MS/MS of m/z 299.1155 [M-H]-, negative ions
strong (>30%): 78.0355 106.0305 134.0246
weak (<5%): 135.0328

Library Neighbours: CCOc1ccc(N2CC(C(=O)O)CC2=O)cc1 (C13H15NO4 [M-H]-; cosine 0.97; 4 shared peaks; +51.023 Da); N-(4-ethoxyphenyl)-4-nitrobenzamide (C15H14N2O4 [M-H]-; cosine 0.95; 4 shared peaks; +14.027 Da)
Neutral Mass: 300.1222
Candidate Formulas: C15H16N4O3 (+1.8 ppm), C13H21N2O4P (-3.7 ppm), C9H18F2N4O5 (-5.8 ppm), C10H16F4N4O2 (+6.1 ppm); 37 CHNOPSFCl formulas within 10 ppm
Formula: C15H16N4O3
Precursor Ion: C15H15N4O3-
Fragments: 134.0246 C7H4NO2-, 106.0305 C6H4NO-, 78.0355 C5H4N-
Name: 2-cyano-2,2-dimethyl-N-{4-[(5-methyl-1,3,4-oxadiazol-2-yl)methoxy]phenyl}acetamide
Smiles: Cc1nnc(COc2ccc(NC(=O)C(C)(C)C#N)cc2)o1
Instrument: Bruker timsTOF Pro 2
Collision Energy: 60 eV
Ccs: 178.3
